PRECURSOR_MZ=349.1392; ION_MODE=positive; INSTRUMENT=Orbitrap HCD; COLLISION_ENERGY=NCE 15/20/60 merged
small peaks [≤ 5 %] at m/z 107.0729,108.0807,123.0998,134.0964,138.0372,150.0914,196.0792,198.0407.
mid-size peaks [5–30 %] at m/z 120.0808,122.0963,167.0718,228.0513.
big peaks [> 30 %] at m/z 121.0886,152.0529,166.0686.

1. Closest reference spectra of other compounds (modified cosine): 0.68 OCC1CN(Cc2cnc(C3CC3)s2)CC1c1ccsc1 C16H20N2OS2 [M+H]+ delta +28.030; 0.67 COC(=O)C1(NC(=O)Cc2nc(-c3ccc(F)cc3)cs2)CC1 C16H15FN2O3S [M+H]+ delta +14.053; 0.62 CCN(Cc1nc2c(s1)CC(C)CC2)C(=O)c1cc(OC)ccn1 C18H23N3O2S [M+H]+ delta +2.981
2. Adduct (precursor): [M+H]+
3. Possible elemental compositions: C26H17F (+1.4 ppm), C19H25O2PS (+1.8 ppm), C16H15F3N6 (+2.6 ppm), C18H24N2OS2 (-3.1 ppm); 40 CHNOPSFCl formulas within 5 ppm
4. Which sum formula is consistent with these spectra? C18H24N2OS2
5. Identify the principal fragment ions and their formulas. 228.0513 C10H14NOS2+; 166.0686 C9H12NS+; 152.0529 C8H10NS+; 122.0963 C8H12N+; 121.0886 C8H11N+
6. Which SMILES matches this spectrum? CN(C)c1ccc(SCOCSc2ccc(N(C)C)cc2)cc1
